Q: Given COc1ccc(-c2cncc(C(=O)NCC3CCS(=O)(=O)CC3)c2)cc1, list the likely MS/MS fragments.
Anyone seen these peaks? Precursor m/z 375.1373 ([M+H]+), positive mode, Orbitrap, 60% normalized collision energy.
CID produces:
-----
mz:229.0972 ab:30
mz:212.0706 ab:164
mz:202.0861 ab:833
mz:186.0915 ab:28
mz:185.0834 ab:94
mz:184.0755 ab:481
mz:176.0705 ab:34
mz:171.0677 ab:48
mz:169.0520 ab:1000
mz:157.0645 ab:37
mz:156.0805 ab:50
mz:154.0648 ab:72
mz:143.0727 ab:36
mz:141.0570 ab:254
mz:129.0695 ab:51
mz:81.0696 ab:52
-----
